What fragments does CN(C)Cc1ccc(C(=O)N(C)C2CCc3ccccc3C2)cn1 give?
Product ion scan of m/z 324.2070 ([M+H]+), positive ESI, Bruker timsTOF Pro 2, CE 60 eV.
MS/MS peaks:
77.039 <125>[C6H5+] 80.050 <181>[C5H6N+] 91.055 <121>[C7H7+] 92.050 <279>[C6H6N+] 94.066 <293>[C6H8N+]
106.066 <166>[C7H8N+] 108.045 <690>[C6H6NO+] 115.055 <370>[C9H7+] 120.045 <100>[C7H6NO+] 121.076 <397>[C7H9N2+]
127.055 <127>[C10H7+] 128.062 <368>[C10H8+] 129.070 <999>[C10H9+] 158.097 <105>[C11H12N+]
